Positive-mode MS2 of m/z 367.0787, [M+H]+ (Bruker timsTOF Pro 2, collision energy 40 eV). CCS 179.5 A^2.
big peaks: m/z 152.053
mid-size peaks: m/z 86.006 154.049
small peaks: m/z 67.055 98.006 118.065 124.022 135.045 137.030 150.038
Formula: C16H18N2O4S2
Smiles: O=S(=O)(NC1(c2nccs2)CCCC1)c1ccc2c(c1)OCCO2
